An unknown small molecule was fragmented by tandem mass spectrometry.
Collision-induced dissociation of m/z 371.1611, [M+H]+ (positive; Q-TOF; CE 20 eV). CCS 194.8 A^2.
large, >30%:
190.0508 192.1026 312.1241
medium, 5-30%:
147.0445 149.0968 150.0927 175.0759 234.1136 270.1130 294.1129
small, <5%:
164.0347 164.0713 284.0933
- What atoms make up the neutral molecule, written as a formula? C20H22N2O5
- Which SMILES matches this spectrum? CCOc1ccccc1C(CC(=O)Nc1ccc(C(=O)O)cc1)NC(C)=O
